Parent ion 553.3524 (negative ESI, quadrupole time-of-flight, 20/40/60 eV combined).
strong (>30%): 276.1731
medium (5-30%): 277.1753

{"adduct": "[2M-H]-", "neutral_mass": "277.1790", "formula": "C15H23N3O2", "fragments": "276.1731 C15H22N3O2-"}
